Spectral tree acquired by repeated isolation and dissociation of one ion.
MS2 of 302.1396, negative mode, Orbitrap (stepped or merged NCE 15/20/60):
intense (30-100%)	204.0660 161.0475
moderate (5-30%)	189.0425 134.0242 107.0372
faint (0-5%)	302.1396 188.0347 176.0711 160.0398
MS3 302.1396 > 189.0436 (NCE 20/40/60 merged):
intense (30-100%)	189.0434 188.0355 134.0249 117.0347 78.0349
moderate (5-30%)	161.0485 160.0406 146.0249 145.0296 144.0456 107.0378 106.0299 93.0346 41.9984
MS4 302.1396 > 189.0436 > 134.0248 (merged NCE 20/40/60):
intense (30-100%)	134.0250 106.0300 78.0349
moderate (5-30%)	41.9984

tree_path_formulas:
C17H20NO4- -(C7H13O)-> C10H7NO3- -(C3H3O)-> C7H4NO2-
Fragmented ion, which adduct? [M-H]-. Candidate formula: C17H21NO4. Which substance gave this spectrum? N-(4-methoxyphenyl)-2-oxo-1-oxaspiro[4.5]decane-4-carboxamide. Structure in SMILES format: COc1ccc(NC(=O)C2CC(=O)OC23CCCCC3)cc1.
